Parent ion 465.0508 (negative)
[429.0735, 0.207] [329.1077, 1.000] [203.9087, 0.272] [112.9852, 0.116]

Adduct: [M+Cl]-
Formula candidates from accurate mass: C21H19FN2O3S2 (-1.7 ppm), C15H21ClF6O3S (+2.3 ppm), C14H19N6O6PS (-2.4 ppm); 159 CHNOPSFCl formulas within 5 ppm
Molecular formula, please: C21H19FN2O3S2
Exercise: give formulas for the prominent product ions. 429.0735 C21H18FN2O3S2-
Groups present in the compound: amide, aniline nitrogen, sulfonamide, benzene ring, thiophene, aryl fluoride
Candidate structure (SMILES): O=C(Cc1ccc(F)cc1)Nc1ccc2c(c1)N(S(=O)(=O)c1cccs1)CCC2
Which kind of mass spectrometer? Orbitrap ID-X
Which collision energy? NCE 20%
